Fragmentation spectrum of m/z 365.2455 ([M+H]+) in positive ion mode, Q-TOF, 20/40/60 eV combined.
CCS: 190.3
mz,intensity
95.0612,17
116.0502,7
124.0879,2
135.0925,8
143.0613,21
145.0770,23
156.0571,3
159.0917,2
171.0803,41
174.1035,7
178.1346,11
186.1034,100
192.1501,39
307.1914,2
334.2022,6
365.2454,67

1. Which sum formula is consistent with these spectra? C21H28N6
2. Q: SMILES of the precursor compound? C1CCN(C)C(c2cnn(C)c2)C1CN(C)c1ncnc2c(C)cccc12
3. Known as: N,8-dimethyl-N-{[(2R,3S)-1-methyl-2-(1-methyl-1H-pyrazol-4-yl)piperidin-3-yl]methyl}quinazolin-4-amine
